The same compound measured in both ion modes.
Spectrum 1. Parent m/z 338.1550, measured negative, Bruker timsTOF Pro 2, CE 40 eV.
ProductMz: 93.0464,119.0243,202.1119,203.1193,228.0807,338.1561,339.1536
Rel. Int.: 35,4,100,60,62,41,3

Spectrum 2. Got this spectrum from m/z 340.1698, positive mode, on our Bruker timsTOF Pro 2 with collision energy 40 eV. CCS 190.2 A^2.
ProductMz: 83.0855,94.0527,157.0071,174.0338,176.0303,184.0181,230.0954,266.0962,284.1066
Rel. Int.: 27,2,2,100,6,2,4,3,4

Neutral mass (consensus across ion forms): 339.1623 from 338.1550 as [M-H]-; 339.1625 from 340.1698 as [M+H]+
1. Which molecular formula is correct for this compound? C16H25N3O3S
2. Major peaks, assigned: from the [M+H]+ precursor, 284.1066 C12H18N3O3S+, 266.0962 C12H16N3O2S+, 230.0954 C9H16N3O2S+, 83.0855 C6H11+
3. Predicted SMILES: CC(C)(C)NS(=O)(=O)c1ccc(NC(=O)C2CCCCC2)nc1
